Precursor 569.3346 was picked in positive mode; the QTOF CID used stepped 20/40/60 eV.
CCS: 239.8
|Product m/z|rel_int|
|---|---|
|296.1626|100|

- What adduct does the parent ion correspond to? [2M+Na]+
- Exact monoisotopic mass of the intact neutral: 273.1729
- Proposed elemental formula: C17H23NO2
- Which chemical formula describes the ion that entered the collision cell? C34H46N2NaO4+
- Anyone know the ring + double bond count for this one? 7
